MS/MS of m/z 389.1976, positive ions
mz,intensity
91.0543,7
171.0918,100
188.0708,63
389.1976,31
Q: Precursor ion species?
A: [M+H]+
Q: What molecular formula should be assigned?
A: C23H24N4O2
Q: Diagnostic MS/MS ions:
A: 91.0543 = benzyl/tropylium
Q: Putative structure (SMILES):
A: CC(=O)N1CCc2cc(C(=O)N(C)Cc3nccn3Cc3ccccc3)ccc21
Q: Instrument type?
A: Orbitrap ID-X
Q: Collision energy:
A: 20% (normalized)
